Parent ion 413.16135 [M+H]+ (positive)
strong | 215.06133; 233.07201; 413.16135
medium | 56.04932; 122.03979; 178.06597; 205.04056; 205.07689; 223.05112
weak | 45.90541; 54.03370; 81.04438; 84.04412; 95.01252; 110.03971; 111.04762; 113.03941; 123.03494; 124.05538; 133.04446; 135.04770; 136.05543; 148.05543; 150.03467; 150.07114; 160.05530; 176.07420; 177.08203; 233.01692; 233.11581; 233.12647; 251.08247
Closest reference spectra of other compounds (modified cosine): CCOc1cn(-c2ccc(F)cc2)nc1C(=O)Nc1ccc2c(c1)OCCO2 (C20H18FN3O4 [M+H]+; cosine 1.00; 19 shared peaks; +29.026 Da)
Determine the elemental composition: C21H21FN4O4
Annotate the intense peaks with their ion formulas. 233.07201 C12H10FN2O2+, 215.06133 C12H8FN2O+, 205.07689 C11H10FN2O+, 205.04056 C10H6FN2O2+, 177.08203 C10H10FN2+, 56.04932 C3H6N+
Degrees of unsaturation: 13
Enter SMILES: c1cc(F)ccc1-n1cc(OCC)c(C(=O)N2CCN(C(=O)c3ccco3)CC2)n1
Instrument: Orbitrap ID-X
Which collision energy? stepped or merged NCE 20/30/60
